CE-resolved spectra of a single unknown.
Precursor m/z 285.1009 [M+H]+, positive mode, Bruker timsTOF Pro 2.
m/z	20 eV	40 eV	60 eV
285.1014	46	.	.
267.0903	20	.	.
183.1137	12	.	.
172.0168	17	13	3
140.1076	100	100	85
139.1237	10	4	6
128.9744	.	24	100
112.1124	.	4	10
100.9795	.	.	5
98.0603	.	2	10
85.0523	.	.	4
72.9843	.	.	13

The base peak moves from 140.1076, C8H14NO+, at the lowest energy to 128.9744, C5H2ClO2+, at the highest.
fragments	267.0903 C13H16ClN2O2+, 183.1137 C9H15N2O2+, 172.0168 C7H7ClNO2+, 140.1076 C8H14NO+, 128.9744 C5H2ClO2+, 112.1124 C7H14N+, 72.9843 C3H2Cl+
formula	C13H17ClN2O3
smiles	O=C(NCCN1CCCCCC1=O)c1ccc(Cl)o1
